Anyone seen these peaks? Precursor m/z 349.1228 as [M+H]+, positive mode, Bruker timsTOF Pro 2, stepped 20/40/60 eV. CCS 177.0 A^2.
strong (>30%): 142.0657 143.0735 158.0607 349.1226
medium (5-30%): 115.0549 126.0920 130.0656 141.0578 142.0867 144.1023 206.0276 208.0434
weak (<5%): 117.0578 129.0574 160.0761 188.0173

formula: C17H20N2O4S
fragments: 206.0276 C10H8NO2S+, 143.0735 C10H9N+, 142.0657 C10H8N+
smiles: O=S(=O)(c1c(C)ccc2ncccc12)N1CCC(C(=O)O)C1CC
